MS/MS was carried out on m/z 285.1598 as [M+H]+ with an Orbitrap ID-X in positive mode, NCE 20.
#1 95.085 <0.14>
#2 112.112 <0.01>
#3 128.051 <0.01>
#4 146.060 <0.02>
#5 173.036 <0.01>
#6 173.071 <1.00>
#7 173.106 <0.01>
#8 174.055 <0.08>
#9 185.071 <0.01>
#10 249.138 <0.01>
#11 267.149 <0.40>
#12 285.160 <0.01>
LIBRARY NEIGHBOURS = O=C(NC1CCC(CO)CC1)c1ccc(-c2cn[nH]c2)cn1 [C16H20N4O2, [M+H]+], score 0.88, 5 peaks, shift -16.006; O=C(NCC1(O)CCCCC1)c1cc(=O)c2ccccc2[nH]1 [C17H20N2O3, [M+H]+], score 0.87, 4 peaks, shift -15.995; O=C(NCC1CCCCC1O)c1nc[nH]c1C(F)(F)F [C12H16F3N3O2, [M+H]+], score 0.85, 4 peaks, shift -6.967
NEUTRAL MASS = 284.1525
FORMULA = C17H20N2O2
SMILES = O=C(NCC1(O)CCCCC1)c1ccc2ccccc2n1
